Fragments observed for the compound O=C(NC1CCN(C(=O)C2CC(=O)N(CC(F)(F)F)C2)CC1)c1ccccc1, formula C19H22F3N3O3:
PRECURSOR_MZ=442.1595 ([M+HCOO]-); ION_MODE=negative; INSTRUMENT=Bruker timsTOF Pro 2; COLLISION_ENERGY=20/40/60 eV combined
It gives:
large (>30%) | 203.1185 [C12H15N2O-] 396.1546 [C19H21F3N3O3-]
medium (5-30%) | 172.0214 [C7H4F2NO2-] 192.0275 [C7H5F3NO2-] 271.1447 [C16H19N2O2-]
small (<5%) | 119.0495 [C8H7O-] 120.0450 [C7H6NO-] 174.0919 [C11H12NO-] 376.1477 [C19H20F2N3O3-]
